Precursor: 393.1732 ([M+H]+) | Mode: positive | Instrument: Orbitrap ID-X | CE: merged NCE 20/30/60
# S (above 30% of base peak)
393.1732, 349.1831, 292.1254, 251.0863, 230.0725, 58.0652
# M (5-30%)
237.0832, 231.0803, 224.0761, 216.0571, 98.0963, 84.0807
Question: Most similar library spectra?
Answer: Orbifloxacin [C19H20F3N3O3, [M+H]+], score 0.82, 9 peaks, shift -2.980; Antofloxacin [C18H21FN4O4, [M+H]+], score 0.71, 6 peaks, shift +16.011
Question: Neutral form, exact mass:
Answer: 392.1660
Question: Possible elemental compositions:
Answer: C19H22F2N4O3 (-0.2 ppm), C21H28O5S (+0.5 ppm), C23H25N2O2P (+1.4 ppm); 58 CHNOPSFCl formulas within 5 ppm
Question: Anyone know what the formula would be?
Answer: C19H22F2N4O3
Question: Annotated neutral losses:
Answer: CO2 (carbon dioxide) to 349.1831
Question: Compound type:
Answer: Organoheterocyclic compounds > Quinolines and derivatives > Quinoline carboxylic acids
Question: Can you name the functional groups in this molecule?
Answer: carboxylic acid; secondary amine; aniline nitrogen; benzene ring; pyridine; piperazine; aryl fluoride
Question: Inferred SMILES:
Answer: CC1CN(c2c(F)c(N)c3c(=O)c(C(=O)O)cn(C4CC4)c3c2F)CC(C)N1
Question: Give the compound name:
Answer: sparfloxacin
